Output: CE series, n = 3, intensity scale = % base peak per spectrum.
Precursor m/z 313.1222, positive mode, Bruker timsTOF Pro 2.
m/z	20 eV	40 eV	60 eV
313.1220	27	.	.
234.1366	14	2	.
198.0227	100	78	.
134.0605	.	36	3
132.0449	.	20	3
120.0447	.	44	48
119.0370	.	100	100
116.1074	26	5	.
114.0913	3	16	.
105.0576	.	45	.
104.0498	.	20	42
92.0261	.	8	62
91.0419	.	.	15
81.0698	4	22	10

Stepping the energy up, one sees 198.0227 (C8H8NO3S+) lose its lead to 119.0370 (C7H5NO+).
ADDUCT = [M+H]+
FORMULA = C14H20N2O4S
SMILES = C1CC(O)CCC1NC(=O)c1ccccc1NS(C)(=O)=O
NAME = N-(4-hydroxycyclohexyl)-2-methanesulfonamidobenzamide
